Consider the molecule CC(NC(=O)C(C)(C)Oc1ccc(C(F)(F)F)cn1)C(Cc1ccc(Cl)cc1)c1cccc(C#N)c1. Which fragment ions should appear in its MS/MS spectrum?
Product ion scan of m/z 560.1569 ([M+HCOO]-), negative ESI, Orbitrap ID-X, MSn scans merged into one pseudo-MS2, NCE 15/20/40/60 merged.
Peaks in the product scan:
#mz	Relative	annotation
514.149	550	C27H24ClF3N3O2-
428.113	183
162.017	1000	C6H3F3NO-
142.011	195	C6H2F2NO-
115.000	151
94.994	100
74.003	115	C5N-
66.999	116
